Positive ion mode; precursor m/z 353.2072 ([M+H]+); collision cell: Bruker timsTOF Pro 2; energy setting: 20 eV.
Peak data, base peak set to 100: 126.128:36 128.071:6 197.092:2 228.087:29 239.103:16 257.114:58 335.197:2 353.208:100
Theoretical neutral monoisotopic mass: 352.1998. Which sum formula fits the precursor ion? C18H29N2O5+. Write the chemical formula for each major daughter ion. 257.114 C11H17N2O5+; 228.087 C10H14NO5+; 126.128 C8H16N+. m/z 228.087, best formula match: C10H14NO5+. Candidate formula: C18H28N2O5. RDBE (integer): 6. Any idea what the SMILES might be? CC1CCC(N2CC(C(=O)N3CCOC(CC(=O)O)C3)CC2=O)CC1.
